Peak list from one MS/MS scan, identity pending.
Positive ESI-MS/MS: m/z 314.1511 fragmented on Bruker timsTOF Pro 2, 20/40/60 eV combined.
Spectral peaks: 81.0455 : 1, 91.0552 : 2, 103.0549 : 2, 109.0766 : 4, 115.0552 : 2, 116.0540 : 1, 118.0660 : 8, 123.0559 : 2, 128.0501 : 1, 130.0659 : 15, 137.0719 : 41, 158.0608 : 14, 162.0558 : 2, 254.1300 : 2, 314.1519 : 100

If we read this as [M+H]+, the neutral should be 314.1511 - 1.0073 = 313.1438 Da.
Even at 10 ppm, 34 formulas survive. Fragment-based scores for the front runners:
C10H19N9OS +1.6 ppm, 96%
C17H19N3O3 +3.8 ppm, 99%
C11H20N7O2P +7.1 ppm, 99%
C12H17F2N7O -7.8 ppm, 97%
C10H16FN9O2 +8.7 ppm, 99%
Coverage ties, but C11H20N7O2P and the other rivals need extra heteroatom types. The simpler C17H19N3O3 is right (+3.8 ppm; RDBE 10).
Key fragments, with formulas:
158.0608 C10H8NO+, loss of C7H12N2O2
137.0719 C7H9N2O+, loss of C10H11NO2
130.0659 C9H8N+, loss of C8H12N2O3
118.0660 C8H8N+, loss of C9H12N2O3
109.0766 C6H9N2+, loss of C11H11NO3
Which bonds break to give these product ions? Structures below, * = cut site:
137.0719 *C(=O)c1cc(CC)nn1C
130.0659 *CC1CN(*)c2ccccc21
118.0660 *C1CN(*)c2ccccc21
109.0766 *c1cc(CC)nn1C
Structure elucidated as CCc1cc(C(=O)N2CC(CC(=O)O)c3ccccc32)n(C)n1; its formula is C17H19N3O3.
